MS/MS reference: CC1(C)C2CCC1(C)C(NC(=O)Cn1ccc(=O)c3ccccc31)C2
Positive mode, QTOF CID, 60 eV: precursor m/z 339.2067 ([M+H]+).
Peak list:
203.0819 = 33 C11H11N2O2+
186.0555 = 8 C11H8NO2+
159.0685 = 24 C10H9NO+
158.0605 = 13 C10H8NO+
146.0604 = 100 C9H8NO+
130.0658 = 11 C9H8N+
95.0861 = 4 C7H11+
81.0706 = 8 C6H9+
79.0547 = 2 C6H7+
CCS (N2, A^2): 187.8
